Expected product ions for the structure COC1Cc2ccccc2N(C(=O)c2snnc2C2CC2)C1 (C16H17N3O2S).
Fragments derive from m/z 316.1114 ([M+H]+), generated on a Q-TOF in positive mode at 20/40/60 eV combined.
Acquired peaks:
316.112 (1.000)[C16H18N3O2S+]  256.079 (0.052)  212.053 (0.050)  195.104 (0.059)  194.097 (0.090)  167.074 (0.050)  158.060 (0.281)[C10H8NO+]  132.045 (0.290)[C8H6NO+]  130.065 (0.478)[C9H8N+]  118.065 (0.098)[C8H8N+]  117.059 (0.044)  115.055 (0.073)[C9H7+]  104.051 (0.053)  103.055 (0.053)[C8H7+]  91.055 (0.079)[C7H7+]  77.039 (0.055)[C6H5+]
CCS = 166.8
